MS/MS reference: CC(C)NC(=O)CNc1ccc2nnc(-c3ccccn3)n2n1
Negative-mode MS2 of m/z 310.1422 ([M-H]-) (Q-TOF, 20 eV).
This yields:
310.1422|1000 196.0626|792 113.0717|70 198.0785|68 225.0898|50 224.0582|46
CCS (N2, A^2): 178.2
